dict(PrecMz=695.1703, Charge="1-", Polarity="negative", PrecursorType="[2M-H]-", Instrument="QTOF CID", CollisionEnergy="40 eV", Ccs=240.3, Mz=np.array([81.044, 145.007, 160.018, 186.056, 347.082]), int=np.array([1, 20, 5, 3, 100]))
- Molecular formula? C15H16N4O4S
- Can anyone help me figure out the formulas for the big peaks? 186.056 C11H8NO2-; 160.018 C4H6N3O2S-; 145.007 C4H5N2O2S-
- What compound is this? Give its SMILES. Cn1nccc1S(=O)(=O)NC(Cc1c[nH]c2ccccc12)C(=O)O
